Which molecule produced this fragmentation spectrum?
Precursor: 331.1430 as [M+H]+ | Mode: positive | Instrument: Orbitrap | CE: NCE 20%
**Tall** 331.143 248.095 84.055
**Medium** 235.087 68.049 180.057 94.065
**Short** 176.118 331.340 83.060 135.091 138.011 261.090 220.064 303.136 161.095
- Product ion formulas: 248.095 C13H15ClN3+, 235.087 C12H14ClN3+, 94.065 C6H8N+, 84.055 C3H6N3+
- Precursor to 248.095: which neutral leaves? C3H5N3
- Which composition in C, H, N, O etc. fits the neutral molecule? C16H19ClN6
- How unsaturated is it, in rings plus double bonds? 10
- Deduced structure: CC(C)c1c(NCc2cnnn2C)cnn1-c1ccccc1Cl
